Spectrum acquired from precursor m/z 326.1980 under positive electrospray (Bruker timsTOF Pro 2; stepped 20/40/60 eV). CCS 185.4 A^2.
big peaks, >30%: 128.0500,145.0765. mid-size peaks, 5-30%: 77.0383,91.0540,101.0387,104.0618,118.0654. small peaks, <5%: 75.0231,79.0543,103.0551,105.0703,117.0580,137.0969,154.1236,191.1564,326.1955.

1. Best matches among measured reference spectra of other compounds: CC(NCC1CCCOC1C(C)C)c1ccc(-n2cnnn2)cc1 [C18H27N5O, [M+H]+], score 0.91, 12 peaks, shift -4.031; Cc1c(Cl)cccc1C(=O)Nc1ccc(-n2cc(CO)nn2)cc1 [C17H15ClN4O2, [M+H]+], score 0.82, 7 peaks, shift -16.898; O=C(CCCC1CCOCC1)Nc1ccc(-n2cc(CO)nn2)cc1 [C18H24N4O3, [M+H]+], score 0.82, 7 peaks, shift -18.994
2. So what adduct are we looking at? [M+H]+
3. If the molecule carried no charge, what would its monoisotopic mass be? 325.1903
4. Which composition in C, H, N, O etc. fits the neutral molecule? C18H23N5O
5. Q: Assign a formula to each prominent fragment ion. 104.0618 C8H8+; 101.0387 C8H5+; 77.0383 C6H5+
6. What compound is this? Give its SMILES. c1(C(C)NC2C3CCOC3C23CCC3)ccc(-n2cnnn2)cc1
